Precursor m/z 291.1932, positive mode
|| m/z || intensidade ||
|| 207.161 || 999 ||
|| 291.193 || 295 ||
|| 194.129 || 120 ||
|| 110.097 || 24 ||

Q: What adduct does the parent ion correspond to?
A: [M+H]+
Q: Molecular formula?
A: C14H22N6O
Q: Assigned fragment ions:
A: 207.161 C11H19N4+, 194.129 C10H16N3O+
Q: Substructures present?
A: tertiary amine, piperidine
Q: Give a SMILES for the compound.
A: C(C1CCCN(Cc2nc(C)no2)C1)n1nc(C)nc1C
Q: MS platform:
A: Bruker timsTOF Pro 2
Q: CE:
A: 20 eV
Q: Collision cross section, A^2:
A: 161.6
